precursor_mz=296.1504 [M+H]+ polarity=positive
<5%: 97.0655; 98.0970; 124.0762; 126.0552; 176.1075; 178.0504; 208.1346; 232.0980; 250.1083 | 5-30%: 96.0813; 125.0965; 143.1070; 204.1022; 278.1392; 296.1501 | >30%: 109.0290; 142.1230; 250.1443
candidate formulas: C16H25NS2 (+1.0 ppm), C15H21NO5 (+3.9 ppm), C13H18FN5O2 (-4.5 ppm); 19 CHNOPSFCl formulas within 10 ppm
formula: C15H21NO5
smiles: CCOC1CC(NC(=O)c2coc(C)c2)(C(=O)O)C1(C)C
instrument: Bruker timsTOF Pro 2
collision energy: 20 eV
ccs: 167.1
